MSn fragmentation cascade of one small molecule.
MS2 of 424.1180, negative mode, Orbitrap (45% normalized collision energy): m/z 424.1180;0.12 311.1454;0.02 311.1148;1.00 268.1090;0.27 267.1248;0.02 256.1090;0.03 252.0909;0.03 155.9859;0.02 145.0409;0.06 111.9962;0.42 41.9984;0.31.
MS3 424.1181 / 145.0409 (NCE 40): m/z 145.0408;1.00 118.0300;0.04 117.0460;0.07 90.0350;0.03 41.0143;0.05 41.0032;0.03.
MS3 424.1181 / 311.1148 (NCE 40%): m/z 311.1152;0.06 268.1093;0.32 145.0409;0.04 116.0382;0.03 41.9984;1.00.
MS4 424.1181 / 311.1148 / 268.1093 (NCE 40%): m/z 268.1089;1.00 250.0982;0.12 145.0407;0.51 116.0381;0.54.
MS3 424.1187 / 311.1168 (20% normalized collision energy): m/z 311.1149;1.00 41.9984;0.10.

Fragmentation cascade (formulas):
C21H19ClN5O3-, minus C13H14ClN3O2 gives C8H5N2O-
C21H19ClN5O3-, minus C5H4ClN gives C16H15N4O3-, minus CHNO gives C15H14N3O2-
Fragmented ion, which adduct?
[M-H]-
Which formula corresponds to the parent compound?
C21H20ClN5O3
Which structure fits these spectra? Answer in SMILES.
O=C(NCC1CCCN(C(=O)c2n[nH]c3ccccc3c2=O)C1)c1ccncc1Cl
